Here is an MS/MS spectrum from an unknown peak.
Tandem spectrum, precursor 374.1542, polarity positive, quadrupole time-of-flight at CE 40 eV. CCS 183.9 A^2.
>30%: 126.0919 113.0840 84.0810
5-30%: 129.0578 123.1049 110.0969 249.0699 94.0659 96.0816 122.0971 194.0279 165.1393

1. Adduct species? [M+H]+
2. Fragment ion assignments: 129.0578 C9H7N+, 126.0919 C7H12NO+, 123.1049 C8H13N+, 113.0840 C6H11NO+, 84.0810 C5H10N+
3. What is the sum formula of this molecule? C19H23N3O3S
4. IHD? 10
5. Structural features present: amide; sulfonamide; benzene ring; pyridine; pyrrolidine
6. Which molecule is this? N-cyclopropyl-N-{[1-(isoquinoline-5-sulfonyl)pyrrolidin-2-yl]methyl}acetamide
7. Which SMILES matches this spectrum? CC(=O)N(CC1CCCN1S(=O)(=O)c1cccc2cnccc12)C1CC1
